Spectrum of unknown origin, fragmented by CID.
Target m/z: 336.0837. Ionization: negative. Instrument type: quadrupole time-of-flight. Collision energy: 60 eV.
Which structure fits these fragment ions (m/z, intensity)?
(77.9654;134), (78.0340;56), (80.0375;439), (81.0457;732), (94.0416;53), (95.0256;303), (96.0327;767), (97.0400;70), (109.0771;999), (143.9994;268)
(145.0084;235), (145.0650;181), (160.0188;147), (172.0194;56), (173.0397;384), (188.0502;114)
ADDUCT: [M-H]-
FORMULA: C12H17F2N3O4S
SMILES: CCn1cc(S(=O)(=O)N2CCC(F)(F)C(C(=O)O)C2)nc1C
